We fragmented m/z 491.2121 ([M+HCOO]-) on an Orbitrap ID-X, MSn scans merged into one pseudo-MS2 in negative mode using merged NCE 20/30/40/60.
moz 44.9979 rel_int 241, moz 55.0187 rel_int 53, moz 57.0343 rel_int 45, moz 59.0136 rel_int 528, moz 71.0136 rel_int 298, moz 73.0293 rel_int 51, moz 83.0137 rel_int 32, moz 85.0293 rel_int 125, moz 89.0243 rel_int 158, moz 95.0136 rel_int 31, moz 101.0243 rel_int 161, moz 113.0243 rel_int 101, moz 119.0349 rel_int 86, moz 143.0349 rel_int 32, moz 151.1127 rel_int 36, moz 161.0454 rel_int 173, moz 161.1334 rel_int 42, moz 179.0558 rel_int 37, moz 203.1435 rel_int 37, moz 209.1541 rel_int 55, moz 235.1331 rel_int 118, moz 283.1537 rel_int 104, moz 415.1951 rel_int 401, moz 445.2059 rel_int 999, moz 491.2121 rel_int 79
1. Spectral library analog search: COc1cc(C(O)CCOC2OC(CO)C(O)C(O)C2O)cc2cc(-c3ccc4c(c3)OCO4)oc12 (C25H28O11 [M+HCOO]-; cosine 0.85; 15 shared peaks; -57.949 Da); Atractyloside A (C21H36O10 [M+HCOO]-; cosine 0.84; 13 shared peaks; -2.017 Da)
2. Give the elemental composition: C21H34O10
3. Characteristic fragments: 113.0243 = hexuronic-acid or hexose ring fragment, 59.0136 = acetate or sugar cross-ring ion
4. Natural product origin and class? Terpenoids / Sesquiterpenoids / Guaiane sesquiterpenoids
5. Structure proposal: C1C(=O)OC2(CO)CCC(C(C)(C)OC3OC(CO)C(O)C(O)C3O)CC(C(C)=O)C12
6. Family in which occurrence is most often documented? Asteraceae
